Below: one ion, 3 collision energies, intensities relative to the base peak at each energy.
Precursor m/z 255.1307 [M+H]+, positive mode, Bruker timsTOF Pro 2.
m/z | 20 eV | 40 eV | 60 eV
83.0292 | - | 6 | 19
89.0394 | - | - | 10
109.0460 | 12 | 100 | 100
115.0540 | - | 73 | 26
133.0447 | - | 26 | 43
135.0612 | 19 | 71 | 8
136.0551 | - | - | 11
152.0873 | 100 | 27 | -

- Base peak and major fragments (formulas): 152.0873 C9H11FN+; 136.0551 C8H7FN+; 133.0447 C9H6F+; 115.0540 C9H7+; 89.0394 C4H6FO+
- Which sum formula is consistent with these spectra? C13H16F2N2O
- SMILES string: O=C(NCCCF)NC1CC1c1cccc(F)c1
